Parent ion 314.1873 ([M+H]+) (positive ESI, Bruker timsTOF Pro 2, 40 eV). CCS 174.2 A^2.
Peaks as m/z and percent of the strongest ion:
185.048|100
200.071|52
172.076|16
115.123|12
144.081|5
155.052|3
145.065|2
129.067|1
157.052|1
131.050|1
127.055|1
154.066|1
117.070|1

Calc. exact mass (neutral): 313.1790. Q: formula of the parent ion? C18H24N3O2+. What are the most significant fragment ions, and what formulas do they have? 200.071 C12H10NO2+, 185.048 C11H7NO2+, 172.076 C11H10NO+. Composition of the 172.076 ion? C11H10NO+. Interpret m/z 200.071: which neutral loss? C6H14N2. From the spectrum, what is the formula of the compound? C18H23N3O2. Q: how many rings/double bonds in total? 9. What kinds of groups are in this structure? amide, methoxy, tertiary amine, benzene ring, piperazine. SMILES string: N1(C(=O)c2c[nH]cc2-c2ccccc2OC)CCN(C)CC1C.
